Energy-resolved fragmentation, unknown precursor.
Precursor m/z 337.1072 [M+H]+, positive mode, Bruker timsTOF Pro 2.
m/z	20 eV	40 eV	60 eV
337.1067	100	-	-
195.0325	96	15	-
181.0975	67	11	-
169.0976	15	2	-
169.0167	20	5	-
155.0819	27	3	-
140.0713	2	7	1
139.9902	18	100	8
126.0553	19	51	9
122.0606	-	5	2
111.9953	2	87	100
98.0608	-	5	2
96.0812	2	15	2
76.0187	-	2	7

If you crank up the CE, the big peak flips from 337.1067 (C15H18ClN4O3+) to 111.9953 (C5H3ClN+).
FRAGMENTS	195.0325 C9H8ClN2O+, 181.0975 C9H13N2O2+, 169.0976 C8H13N2O2+, 169.0167 C7H6ClN2O+, 155.0819 C7H11N2O2+, 139.9902 C6H3ClNO+, 126.0553 C6H8NO2+, 111.9953 C5H3ClN+
FORMULA	C15H17ClN4O3
SMILES	Clc1ccc(C(=O)N2CC(N3CC(C(=O)NC)CC3=O)C2)nc1
